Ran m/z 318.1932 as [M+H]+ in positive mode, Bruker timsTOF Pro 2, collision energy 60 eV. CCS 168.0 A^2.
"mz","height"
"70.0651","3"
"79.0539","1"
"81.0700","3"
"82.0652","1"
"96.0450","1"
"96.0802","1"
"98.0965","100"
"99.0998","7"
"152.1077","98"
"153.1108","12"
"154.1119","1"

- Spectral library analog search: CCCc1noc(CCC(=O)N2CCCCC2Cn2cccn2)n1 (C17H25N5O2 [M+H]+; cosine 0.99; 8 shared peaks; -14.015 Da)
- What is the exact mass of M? 317.1852
- Which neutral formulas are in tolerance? C16H23N5O2 (+2.4 ppm), C11H23F4N5O (+6.5 ppm), C11H21F2N9 (-9.1 ppm), C13H24F5N3 (-9.8 ppm); 15 CHNOPSFCl formulas within 10 ppm
- Which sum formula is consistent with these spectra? C16H23N5O2
- Exercise: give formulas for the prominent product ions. 152.1077 C9H14NO+, 98.0965 C6H12N+, 81.0700 C6H9+
- Assign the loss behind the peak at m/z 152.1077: C7H10N4O
- In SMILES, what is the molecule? Cc1noc(CCCC(=O)N2CCCCC2Cn2cccn2)n1
